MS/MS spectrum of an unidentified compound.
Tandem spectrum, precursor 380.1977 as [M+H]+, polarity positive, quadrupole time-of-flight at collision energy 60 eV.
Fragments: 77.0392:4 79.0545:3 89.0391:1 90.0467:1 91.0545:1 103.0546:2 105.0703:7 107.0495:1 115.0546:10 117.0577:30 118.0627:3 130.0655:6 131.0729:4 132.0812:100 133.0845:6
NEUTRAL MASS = 379.1896
DIAGNOSTIC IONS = 77.0392 = phenyl
FORMULA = C22H25N3O3
RDBE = 12
SMILES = COc1cccc(C(=O)N2CCN(C(=O)CN3CCc4ccccc43)CC2)c1
NAME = 2-(2,3-dihydro-1H-indol-1-yl)-1-[4-(3-methoxybenzoyl)piperazin-1-yl]ethan-1-one
